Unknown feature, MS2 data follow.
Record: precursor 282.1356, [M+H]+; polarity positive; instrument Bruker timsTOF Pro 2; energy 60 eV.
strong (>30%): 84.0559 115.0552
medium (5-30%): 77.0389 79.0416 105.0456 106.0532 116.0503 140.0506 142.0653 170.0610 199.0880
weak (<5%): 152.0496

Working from [M+H]+: M = 282.1356 - 1.0073 = 281.1283 Da.
17 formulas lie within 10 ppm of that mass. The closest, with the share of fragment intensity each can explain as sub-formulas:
C7H17ClFN9 +1.3 ppm, 84%
C12H16FN5O2 -1.7 ppm, 78%
C15H15N5O +2.4 ppm, 92%
C13H20N3O2P -3.5 ppm, 74%
C14H20ClN3O -4.1 ppm, 74%
Most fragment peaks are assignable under C15H15N5O, so it is kept (+2.4 ppm, RDBE 11).
Subformula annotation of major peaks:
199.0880 C12H11N2O+, loss of C3H5N3
170.0610 C11H8NO+, loss of C4H8N4
140.0506 C10H6N+, loss of C5H10N4O
106.0532 C6H6N2+, loss of C9H10N3O
84.0559 C3H6N3+, loss of C12H10N2O
79.0416 C5H5N+, loss of C10H11N4O
77.0389 C6H5+, loss of C9H11N5O; phenyl
Cleavage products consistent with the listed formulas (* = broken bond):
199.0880 *CNc1ccc(Oc2ccccc2)cn1
170.0610 *c1ccc(Oc2ccccc2)cn1
106.0532 *CNc1ccc(*)cn1
84.0559 *c1cnnn1C
Our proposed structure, Cn1nncc1CNc1ccc(Oc2ccccc2)cn1, matches the formula C15H15N5O.
